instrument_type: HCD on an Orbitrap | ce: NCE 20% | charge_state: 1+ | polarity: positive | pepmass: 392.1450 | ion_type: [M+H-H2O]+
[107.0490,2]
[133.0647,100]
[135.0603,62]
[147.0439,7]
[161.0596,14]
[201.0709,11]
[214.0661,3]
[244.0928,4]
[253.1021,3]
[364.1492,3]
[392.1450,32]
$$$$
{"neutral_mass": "409.1489", "formula": "C24H21F2NO3", "smiles": "O=C1C(CCC(O)c2ccc(F)cc2)C(c2ccc(O)cc2)N1c1ccc(F)cc1", "name": "1-(4-Fluorophenyl)-3-(3-(4-fluorophenyl)-3-hydroxypropyl)-4-(4-hydroxyphenyl)azetidin-2-one"}
